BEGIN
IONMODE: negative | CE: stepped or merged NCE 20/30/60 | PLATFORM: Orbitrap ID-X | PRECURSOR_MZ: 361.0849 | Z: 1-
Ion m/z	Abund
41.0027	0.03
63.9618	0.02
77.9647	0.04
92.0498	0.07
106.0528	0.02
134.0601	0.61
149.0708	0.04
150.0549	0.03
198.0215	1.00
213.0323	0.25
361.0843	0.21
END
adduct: [M-H]-
formula: C17H18N2O5S
groups: carboxylic acid, amide, sulfonamide, benzene ring
smiles: CC(=O)Nc1ccc(S(=O)(=O)NC(Cc2ccccc2)C(=O)O)cc1
